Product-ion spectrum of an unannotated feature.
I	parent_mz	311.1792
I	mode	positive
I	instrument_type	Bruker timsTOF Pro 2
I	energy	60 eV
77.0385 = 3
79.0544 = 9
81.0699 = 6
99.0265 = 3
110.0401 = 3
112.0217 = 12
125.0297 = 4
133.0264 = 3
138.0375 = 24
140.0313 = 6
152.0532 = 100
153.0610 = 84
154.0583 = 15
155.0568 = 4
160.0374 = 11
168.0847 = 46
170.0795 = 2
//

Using [M+H]+, the arithmetic 311.1792 - 1.0073 gives 310.1719 Da for M.
Tolerance 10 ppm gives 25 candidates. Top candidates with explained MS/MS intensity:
C14H20F2N6 +0.6 ppm, 9%
C16H26N2O2S +1.4 ppm, 88%
C9H23FN8OS +6.3 ppm, 49%
C14H25F3N2S +9.2 ppm, 50%
C16H26N2O2S was retained as the molecular formula: +1.4 ppm, RDBE 5, best fragment agreement.
Going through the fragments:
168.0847 C9H14NS+, loss of C7H13NO2
153.0610 C8H11NS+, loss of C8H16NO2
152.0532 C8H10NS+, loss of C8H17NO2
138.0375 C7H8NS+, loss of C9H19NO2
112.0217 C5H6NS+, loss of C11H21NO2
Identification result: N-[1-(4-tert-butyl-1,3-thiazol-2-yl)ethyl]-3-cyclopropyl-3-hydroxybutanamide (C16H26N2O2S) with SMILES CC(NC(=O)CC(C)(O)C1CC1)c1nc(C(C)(C)C)cs1.
